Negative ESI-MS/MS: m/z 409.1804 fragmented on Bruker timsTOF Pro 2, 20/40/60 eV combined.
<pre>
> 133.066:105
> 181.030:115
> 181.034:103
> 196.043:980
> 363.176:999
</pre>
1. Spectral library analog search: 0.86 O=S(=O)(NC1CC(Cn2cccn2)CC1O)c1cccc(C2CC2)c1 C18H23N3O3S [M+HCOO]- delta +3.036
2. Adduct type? [M+HCOO]-
3. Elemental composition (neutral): C19H28N2O3S
4. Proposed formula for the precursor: C20H29N2O5S-
5. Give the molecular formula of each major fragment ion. 363.176 C19H27N2O3S-; 196.043 C9H10NO2S-; 181.034 C9H9O2S-
6. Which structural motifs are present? amide, sulfonamide, benzene ring, piperidine
7. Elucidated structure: CC(C)(C)NC(=O)C1CCN(S(=O)(=O)c2ccc3c(c2)CCC3)CC1
